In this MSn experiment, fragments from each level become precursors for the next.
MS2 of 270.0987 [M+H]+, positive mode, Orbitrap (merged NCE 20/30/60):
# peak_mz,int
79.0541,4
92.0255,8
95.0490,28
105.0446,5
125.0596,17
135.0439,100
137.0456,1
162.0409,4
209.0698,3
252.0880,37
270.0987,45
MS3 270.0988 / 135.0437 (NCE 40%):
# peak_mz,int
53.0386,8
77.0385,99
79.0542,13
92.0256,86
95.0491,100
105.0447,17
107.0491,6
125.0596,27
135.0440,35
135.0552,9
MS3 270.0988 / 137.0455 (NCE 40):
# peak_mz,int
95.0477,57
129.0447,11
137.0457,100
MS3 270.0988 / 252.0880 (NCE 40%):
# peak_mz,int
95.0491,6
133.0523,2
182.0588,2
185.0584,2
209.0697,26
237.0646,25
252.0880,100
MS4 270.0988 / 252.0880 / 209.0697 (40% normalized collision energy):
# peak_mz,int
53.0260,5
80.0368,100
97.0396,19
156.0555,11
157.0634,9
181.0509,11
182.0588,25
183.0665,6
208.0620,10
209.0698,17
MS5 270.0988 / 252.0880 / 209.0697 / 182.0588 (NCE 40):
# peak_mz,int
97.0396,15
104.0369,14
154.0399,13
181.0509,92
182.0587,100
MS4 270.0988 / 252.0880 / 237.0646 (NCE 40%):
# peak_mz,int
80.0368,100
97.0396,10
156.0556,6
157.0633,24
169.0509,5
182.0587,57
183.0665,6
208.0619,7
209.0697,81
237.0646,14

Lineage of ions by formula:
C13H12N5O2+, minus C5H5N5 gives C8H7O2+
C13H12N5O2+, minus H2O gives C13H10N5O+, minus C2H3O gives C11H7N5+, minus CHN gives C10H6N4+
C13H12N5O2+, minus H2O gives C13H10N5O+, minus CH3 gives C12H7N5O+
formula: C13H11N5O2
smiles: COc1ccc(C(=O)Nc2nc3ncccn3n2)cc1
